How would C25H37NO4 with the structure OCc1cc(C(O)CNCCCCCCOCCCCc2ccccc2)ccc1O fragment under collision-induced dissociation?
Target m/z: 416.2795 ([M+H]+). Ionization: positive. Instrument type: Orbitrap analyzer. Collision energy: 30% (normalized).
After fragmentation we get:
          mz       height        label
     91.0541         0.45        C7H7+
    131.0855         0.09      C10H11+
    135.0804         0.14      C9H11O+
    148.0758         0.08     C9H10NO+
    230.1546         0.21    C15H20NO+
    232.1701         1.00    C15H22NO+
    248.1650         0.26   C15H22NO2+
    380.2600         0.24   C25H34NO2+
